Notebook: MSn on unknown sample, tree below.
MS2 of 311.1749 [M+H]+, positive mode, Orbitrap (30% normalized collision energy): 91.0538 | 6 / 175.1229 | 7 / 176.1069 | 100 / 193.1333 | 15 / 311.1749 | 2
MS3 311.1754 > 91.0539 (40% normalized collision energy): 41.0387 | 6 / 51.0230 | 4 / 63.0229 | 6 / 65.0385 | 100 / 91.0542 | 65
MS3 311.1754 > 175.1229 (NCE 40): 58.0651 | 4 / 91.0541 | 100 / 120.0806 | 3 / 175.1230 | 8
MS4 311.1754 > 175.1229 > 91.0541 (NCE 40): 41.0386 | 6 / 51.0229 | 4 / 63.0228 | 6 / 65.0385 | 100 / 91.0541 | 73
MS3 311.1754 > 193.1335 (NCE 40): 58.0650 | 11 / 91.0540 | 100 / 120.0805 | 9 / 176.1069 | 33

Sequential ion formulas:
C19H23N2O2+ -(C12H16N2O2)-> C7H7+
C19H23N2O2+ -(C8H8O2)-> C11H15N2+ -(C4H8N2)-> C7H7+
C19H23N2O2+ -(C8H6O)-> C11H17N2O+
{"formula": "C19H22N2O2", "class": "Benzenoids / Benzene and substituted derivatives", "smiles": "O=C(Cc1ccccc1)NCCCNC(=O)Cc1ccccc1"}
